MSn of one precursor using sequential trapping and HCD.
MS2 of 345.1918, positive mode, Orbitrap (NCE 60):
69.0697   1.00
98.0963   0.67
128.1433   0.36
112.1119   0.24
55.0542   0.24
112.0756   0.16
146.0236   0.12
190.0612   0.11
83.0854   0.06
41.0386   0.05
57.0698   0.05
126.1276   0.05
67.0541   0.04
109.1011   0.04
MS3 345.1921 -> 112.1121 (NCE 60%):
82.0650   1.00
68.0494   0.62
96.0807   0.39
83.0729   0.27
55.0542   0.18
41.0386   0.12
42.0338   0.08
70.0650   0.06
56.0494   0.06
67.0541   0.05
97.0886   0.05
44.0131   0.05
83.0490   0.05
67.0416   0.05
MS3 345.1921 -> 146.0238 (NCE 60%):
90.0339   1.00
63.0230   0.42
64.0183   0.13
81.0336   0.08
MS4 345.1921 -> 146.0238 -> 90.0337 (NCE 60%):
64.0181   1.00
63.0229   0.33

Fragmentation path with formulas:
C18H25N4O3+ -(C11H11N3O3)-> C7H14N+
C18H25N4O3+ -(C10H21N3O)-> C8H4NO2+ -(C2O2)-> C6H4N+
Which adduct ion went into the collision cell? [M+H]+. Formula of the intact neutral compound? C18H24N4O3. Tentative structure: CC1CCN(C(=O)Nc2ccc(C3=NNC(=O)CO3)cc2)CC1(C)C.
